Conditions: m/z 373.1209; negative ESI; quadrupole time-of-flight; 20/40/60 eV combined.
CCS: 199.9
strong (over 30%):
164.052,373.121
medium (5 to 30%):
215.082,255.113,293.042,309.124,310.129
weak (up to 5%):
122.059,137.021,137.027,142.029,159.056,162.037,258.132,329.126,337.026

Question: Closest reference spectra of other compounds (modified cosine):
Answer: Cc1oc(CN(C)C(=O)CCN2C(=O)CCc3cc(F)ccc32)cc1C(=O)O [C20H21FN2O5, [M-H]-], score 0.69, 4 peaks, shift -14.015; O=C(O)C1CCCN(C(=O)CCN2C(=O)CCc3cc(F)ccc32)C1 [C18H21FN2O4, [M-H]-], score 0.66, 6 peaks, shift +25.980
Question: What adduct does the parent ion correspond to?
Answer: [M-H]-
Question: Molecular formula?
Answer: C19H19FN2O5
Question: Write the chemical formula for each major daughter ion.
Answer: 309.124 C18H17N2O3-, 255.113 C15H15N2O2-, 215.082 C12H11N2O2-, 164.052 C9H7FNO-, 162.037 C9H5FNO-, 142.029 C9H4NO-
Question: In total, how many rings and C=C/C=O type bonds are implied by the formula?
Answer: 11
Question: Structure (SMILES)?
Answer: Cc1oc(CNC(=O)CCN2C(=O)CCc3cc(F)ccc32)cc1C(=O)O
Question: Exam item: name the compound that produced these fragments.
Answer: 5-{[3-(6-fluoro-2-oxo-1,2,3,4-tetrahydroquinolin-1-yl)propanamido]methyl}-2-methylfuran-3-carboxylic acid
